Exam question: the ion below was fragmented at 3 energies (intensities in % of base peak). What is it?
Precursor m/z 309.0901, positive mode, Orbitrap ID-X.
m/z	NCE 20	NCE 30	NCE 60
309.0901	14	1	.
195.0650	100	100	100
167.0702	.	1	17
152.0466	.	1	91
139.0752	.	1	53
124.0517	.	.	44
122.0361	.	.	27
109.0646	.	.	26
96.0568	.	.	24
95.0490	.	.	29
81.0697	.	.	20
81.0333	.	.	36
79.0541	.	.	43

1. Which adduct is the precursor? [M+H]+
2. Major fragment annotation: 195.0650 C10H11O4+; 167.0702 C9H11O3+; 152.0466 C8H8O3+; 139.0752 C8H11O2+; 124.0517 C7H8O2+; 122.0361 C7H6O2+; 109.0646 C7H9O+
3. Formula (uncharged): C14H16N2O4S
4. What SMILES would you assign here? COc1cc(C(=O)Nc2nc(C)cs2)cc(OC)c1OC
5. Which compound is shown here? 3,4,5-trimethoxy-N-(4-methyl-1,3-thiazol-2-yl)benzamide
